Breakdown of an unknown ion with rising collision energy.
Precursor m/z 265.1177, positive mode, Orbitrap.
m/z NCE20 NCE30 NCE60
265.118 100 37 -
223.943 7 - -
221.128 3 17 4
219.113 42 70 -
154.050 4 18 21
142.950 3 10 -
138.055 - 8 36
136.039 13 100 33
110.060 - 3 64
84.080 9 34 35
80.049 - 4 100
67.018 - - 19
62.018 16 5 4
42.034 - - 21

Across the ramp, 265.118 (C13H17N2O4+) is the base peak at the low end and 80.049 (C5H6N+) at the high end.
Q: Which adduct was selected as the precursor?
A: [M+H]+
Q: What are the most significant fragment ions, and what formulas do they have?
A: 221.128 C12H17N2O2+; 219.113 C12H15N2O2+; 154.050 C7H8NO3+; 138.055 C7H8NO2+; 136.039 C7H6NO2+; 110.060 C6H8NO+; 84.080 C5H10N+; 80.049 C5H6N+
Q: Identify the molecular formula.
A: C13H16N2O4
Q: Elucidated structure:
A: C1CCN(C(=O)c2ccn(C)c(=O)c2)C(C(=O)O)C1
